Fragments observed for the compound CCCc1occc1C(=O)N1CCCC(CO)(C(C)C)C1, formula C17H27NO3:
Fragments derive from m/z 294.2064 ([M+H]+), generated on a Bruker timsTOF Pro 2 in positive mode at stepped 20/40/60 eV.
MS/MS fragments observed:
137.061 [1.00] 294.207 [0.78] 109.029 [0.11] 91.056 [0.09] 140.144 [0.07] 81.071 [0.07] 276.197 [0.06] 79.056 [0.06]
CCS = 169.4
